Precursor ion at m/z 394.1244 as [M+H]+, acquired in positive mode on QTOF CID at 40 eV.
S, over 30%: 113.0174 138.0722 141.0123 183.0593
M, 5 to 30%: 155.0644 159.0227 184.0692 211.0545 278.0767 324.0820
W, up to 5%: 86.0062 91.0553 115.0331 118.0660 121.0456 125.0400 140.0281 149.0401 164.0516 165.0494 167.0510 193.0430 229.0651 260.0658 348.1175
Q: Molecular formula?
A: C18H20FN3O4S
Q: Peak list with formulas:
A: 324.0820 C14H15FN3O3S+, 278.0767 C13H13FN3OS+, 138.0722 C8H9FN+, 113.0174 C4H5N2S+
Q: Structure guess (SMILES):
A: CC(C)C(=O)Nc1nc(CC(=O)NC(Cc2ccc(F)cc2)C(=O)O)cs1
